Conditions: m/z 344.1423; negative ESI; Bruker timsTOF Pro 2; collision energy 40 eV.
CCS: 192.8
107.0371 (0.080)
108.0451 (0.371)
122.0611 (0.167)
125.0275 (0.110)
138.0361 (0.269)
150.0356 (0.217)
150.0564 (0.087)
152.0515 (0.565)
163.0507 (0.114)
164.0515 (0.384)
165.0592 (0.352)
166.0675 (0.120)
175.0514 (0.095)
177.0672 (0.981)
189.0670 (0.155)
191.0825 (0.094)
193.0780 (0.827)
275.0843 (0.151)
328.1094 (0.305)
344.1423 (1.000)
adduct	[M-H]-
formula	C18H20FN3O3
smiles	COc1cc(N2CCN(C(=O)c3cc(C)nc(O)c3)CC2)ccc1F
name	4-[4-(4-fluoro-3-methoxyphenyl)piperazine-1-carbonyl]-6-methylpyridin-2-ol
